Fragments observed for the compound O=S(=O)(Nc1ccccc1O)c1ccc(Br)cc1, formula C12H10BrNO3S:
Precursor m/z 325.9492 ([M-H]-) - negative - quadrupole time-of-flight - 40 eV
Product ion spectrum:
154.950 Th, 100 C6H4Br-
218.913 Th, 85 C6H4BrO2S-
78.919 Th, 68 Br-
170.945 Th, 16
